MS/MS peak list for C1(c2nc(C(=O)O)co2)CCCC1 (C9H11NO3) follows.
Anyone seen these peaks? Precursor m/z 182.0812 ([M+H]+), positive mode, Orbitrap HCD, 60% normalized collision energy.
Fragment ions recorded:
strong (>30%): 81.0695 79.0538 69.0695 [C5H9+] 41.0384 [C3H5+]
medium (5-30%): 136.0753 [C8H10NO+] 114.0182 [C4H4NO3+] 96.0076 [C4H2NO2+] 80.0490 [C5H6N+] 70.0284 [C3H4NO+] 68.0127 [C3H2NO+] 67.0538 [C5H7+] 40.0180 [C2H2N+]
